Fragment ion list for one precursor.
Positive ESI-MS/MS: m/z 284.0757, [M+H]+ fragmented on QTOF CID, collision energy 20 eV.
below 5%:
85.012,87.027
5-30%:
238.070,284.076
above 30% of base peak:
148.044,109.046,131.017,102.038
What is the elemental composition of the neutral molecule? C13H14FNO3S
Notes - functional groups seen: carboxylic acid; amide; thioether; benzene ring; aryl fluoride
Structure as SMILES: O=C(Cc1ccc(F)cc1)NC1(C(=O)O)CCSC1
